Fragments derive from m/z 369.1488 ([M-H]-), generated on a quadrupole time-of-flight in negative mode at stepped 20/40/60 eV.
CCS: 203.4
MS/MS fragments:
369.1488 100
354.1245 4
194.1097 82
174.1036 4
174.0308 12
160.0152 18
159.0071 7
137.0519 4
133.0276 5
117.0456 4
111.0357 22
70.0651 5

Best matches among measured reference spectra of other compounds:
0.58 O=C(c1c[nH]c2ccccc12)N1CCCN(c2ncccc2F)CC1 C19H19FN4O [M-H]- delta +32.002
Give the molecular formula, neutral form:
C18H19FN6O2
Fragment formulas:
354.1245 C17H15FN6O2-, 194.1097 C10H13FN3-, 174.1036 C10H12N3-, 174.0308 C8H4N3O2-, 160.0152 C7H2N3O2-, 117.0456 C7H5N2-, 111.0357 C5H4FN2-, 70.0651 C4H8N-
Report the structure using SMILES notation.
COc1ncc(NC(=O)N2CCCN(c3ncccc3F)CC2)cc1C#N
